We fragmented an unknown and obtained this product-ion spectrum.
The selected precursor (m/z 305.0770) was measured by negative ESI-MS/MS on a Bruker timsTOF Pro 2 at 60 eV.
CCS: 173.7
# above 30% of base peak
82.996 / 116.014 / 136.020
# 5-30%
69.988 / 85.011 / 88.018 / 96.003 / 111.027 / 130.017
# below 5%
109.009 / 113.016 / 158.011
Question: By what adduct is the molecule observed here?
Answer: [M-H]-
Question: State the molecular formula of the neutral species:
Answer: C15H15FN2O2S
Question: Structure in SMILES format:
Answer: CCc1ccsc1C(=O)Nc1ccc(F)c(C(=O)NC)c1
